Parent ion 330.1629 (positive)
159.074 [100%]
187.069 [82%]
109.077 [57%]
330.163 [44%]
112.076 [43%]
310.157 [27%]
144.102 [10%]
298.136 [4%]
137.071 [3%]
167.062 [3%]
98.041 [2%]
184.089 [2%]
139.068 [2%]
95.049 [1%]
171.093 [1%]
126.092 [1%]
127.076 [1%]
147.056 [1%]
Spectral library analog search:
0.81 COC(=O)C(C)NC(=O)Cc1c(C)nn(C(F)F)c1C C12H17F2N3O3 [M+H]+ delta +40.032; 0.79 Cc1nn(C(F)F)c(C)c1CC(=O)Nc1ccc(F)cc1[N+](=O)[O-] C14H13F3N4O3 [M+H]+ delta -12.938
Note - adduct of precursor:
[M+H]+
Determine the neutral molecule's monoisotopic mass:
329.1551
Which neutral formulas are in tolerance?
C8H21F2N9OS (-0.5 ppm), C15H21F2N3O3 (+1.6 ppm), C11H20FN9S (+3.0 ppm), C13H26F2NO4P (-3.4 ppm); 40 CHNOPSFCl formulas within 10 ppm
Write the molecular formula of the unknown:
C15H21F2N3O3
Peak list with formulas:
310.157 C15H21FN3O3+, 298.136 C14H18F2N3O2+, 187.069 C8H9F2N2O+, 159.074 C7H9F2N2+, 144.102 C7H14NO2+, 137.071 C7H9N2O+, 112.076 C6H10NO+
Propose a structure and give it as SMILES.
COC(=O)C1CCC(NC(=O)Cc2c(C)nn(C(F)F)c2C)C1
Can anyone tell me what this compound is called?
methyl 3-{2-[1-(difluoromethyl)-3,5-dimethyl-1H-pyrazol-4-yl]acetamido}cyclopentane-1-carboxylate
Instrument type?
Bruker timsTOF Pro 2
CE:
20/40/60 eV combined
CCS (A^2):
175.6
